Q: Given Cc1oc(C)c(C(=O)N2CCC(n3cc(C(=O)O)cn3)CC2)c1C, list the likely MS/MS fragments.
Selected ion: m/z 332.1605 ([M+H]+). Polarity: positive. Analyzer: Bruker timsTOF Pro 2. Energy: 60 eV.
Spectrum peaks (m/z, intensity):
137.0604 / 100 (C8H9O2+)
109.0660 / 26 (C7H9O+)
95.0501 / 22 (C6H7O+)
81.0704 / 4 (C6H9+)
79.0554 / 4 (C6H7+)
67.0553 / 4 (C5H7+)
Collision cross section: 183.7
